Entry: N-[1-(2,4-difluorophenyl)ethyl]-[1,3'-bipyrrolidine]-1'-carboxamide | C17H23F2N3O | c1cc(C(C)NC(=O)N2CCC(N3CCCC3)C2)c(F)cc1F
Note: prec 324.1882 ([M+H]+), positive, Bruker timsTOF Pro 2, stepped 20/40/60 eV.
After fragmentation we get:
strong (>30%): 139.0873 141.0516 167.1187 184.1454 324.1888
medium (5-30%): 70.0652 84.0809 101.0389 113.1078 121.0451 124.1124 141.1393
